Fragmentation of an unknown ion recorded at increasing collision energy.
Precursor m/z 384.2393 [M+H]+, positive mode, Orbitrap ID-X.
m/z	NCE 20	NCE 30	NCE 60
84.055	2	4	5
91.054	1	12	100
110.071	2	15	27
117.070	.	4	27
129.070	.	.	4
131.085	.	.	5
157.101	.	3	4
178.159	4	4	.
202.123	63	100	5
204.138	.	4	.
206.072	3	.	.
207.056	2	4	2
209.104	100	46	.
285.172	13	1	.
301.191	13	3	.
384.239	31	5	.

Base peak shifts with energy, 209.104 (C9H13N4O2+) first, then 91.054 (C7H7+) at the top of the ramp.
Fragments: 301.191 C18H25N2O2+, 209.104 C9H13N4O2+, 202.123 C13H16NO+, 117.070 C9H9+, 110.071 C5H8N3+, 91.054 C7H7+
Formula: C21H29N5O2
Smiles: c1ccccc1CC1CCN(C(=O)N2CC(OC)CC2c2nncn2C)CC1
